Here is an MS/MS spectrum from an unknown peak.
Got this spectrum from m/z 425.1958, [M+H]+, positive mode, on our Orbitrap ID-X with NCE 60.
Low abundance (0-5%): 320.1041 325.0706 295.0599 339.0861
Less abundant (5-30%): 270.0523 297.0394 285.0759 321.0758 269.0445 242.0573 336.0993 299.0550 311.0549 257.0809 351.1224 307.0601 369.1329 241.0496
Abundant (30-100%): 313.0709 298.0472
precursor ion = C25H29O6+
fragments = 313.0709 C17H13O6+, 298.0472 C16H10O6+, 297.0394 C16H9O6+, 285.0759 C16H13O5+, 270.0523 C15H10O5+
formula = C25H28O6
smiles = CC(C)=CCc1c(O)cc2oc3cc(OC)c(OC)c(CC=C(C)C)c3c(=O)c2c1O
name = Cowaxanthone B
main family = Clusiaceae
